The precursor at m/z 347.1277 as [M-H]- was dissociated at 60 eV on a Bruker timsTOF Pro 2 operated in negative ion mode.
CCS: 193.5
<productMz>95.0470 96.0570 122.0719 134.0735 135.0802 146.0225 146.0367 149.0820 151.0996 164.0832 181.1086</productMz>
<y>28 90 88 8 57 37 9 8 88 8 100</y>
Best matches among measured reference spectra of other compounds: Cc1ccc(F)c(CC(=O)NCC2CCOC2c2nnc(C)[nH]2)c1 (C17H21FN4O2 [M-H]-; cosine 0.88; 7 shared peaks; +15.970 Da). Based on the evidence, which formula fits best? C17H21ClN4O2. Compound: 2-(2-chloro-6-methylphenyl)-N-{[(2S,3S)-2-(5-methyl-4H-1,2,4-triazol-3-yl)oxolan-3-yl]methyl}acetamide. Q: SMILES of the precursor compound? Cc1nnc(C2OCCC2CNC(=O)Cc2c(C)cccc2Cl)[nH]1.
